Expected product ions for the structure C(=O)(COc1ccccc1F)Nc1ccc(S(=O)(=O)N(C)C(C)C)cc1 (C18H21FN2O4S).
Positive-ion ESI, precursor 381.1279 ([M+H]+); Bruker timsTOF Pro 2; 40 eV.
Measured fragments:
104.050[13%] [C7H6N+]
105.057[9%] [C7H7N+]
108.045[7%]
120.045[11%] [C7H6NO+]
125.040[16%] [C7H6FO+]
132.045[18%]
133.053[100%]
216.082[6%] [C13H11FNO+]
232.077[4%]
244.077[19%] [C14H11FNO2+]
260.071[5%]
308.038[3%] [C14H11FNO4S+]
